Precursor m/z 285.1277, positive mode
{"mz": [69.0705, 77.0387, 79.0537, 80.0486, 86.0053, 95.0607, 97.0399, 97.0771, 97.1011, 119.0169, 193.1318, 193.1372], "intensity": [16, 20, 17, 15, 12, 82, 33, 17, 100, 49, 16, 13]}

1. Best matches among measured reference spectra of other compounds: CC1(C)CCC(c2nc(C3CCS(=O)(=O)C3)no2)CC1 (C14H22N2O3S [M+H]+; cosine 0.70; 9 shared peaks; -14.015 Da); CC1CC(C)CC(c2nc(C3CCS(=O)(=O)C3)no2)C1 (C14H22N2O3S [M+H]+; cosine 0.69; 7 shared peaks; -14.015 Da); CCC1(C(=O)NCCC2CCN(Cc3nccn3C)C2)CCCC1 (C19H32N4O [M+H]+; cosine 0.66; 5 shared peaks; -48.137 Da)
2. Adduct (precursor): [M+H]+
3. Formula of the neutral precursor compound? C13H20N2O3S
4. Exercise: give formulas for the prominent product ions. 119.0169 C4H7O2S+, 97.1011 C7H13+, 95.0607 C5H7N2+
5. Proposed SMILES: O=S1(=O)CCC(c2noc(C3CCCCCC3)n2)C1
6. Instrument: Bruker timsTOF Pro 2
7. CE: 60 eV
8. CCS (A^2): 166.2
